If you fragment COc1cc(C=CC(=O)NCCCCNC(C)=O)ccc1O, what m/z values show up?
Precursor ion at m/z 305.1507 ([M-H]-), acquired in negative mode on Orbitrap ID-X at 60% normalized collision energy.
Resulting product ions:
m/z 133.0296 30.6 "C8H5O2-"; 134.0373 100.0 "C8H6O2-"; 135.0452 44.5 "C8H7O2-"; 161.0609 22.8 "C10H9O2-"; 175.0275 40.8 "C9H5NO3-"; 176.0352 44.4 "C9H6NO3-"; 204.0662 23.3 "C11H10NO3-"; 289.1183 21.8 "C15H17N2O4-"
